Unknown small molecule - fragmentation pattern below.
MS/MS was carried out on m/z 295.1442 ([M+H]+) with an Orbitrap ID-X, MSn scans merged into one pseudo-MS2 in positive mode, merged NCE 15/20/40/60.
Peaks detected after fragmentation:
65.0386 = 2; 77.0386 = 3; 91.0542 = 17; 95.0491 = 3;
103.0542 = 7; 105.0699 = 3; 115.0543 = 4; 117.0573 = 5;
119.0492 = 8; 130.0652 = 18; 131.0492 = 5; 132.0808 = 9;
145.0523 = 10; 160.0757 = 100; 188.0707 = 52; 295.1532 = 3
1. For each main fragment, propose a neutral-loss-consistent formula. 188.0707 C11H10NO2+; 160.0757 C10H10NO+; 145.0523 C9H7NO+; 132.0808 C9H10N+; 130.0652 C9H8N+; 119.0492 C8H7O+; 103.0542 C8H7+; 91.0542 C7H7+
2. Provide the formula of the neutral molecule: C18H18N2O2
3. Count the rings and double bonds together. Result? 11
4. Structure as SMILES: O=C(CN1CCc2ccccc2C1=O)NCc1ccccc1
